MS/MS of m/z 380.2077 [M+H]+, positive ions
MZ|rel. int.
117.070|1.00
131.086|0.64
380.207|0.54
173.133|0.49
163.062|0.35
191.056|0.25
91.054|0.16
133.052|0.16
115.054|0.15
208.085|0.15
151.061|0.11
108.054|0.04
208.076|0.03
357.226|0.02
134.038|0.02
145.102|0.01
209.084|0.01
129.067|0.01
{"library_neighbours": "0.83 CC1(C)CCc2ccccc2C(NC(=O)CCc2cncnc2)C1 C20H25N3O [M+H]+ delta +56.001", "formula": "C21H25N5O2", "precursor_ion": "C21H26N5O2+", "diagnostic_ions": "91.054 = benzyl/tropylium", "rdbe": "12", "smiles": "Cn1ncc2c(=O)n(CC(=O)NC3CC(C)(C)CCc4ccccc43)cnc21", "instrument": "Bruker timsTOF Pro 2", "collision_energy": "20/40/60 eV combined", "ccs": "206.8"}
